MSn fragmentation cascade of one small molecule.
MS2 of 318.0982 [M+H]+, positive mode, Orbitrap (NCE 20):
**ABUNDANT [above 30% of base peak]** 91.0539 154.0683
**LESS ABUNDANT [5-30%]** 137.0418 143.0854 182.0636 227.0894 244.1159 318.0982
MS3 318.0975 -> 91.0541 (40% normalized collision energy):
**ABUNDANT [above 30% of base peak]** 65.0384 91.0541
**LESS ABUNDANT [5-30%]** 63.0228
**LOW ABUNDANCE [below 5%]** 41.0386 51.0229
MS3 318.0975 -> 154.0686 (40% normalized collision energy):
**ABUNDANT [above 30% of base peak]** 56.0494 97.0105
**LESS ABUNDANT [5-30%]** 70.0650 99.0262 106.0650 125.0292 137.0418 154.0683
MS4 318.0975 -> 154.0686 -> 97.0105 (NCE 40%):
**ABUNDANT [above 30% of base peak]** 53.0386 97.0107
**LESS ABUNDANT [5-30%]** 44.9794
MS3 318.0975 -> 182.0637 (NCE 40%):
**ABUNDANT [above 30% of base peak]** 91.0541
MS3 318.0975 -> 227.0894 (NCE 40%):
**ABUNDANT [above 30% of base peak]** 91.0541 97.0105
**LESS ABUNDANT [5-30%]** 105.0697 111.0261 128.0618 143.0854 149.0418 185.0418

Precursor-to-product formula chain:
C17H20NOS2+ -(C10H13NOS2)-> C7H7+
C17H20NOS2+ -(C9H8OS)-> C8H12NS+ -(C3H7N)-> C5H5S+
C17H20NOS2+ -(C8H8S)-> C9H12NOS+
Formula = C17H19NOS2
Smiles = O=C(CSCc1ccccc1)NCC1(c2ccsc2)CC1
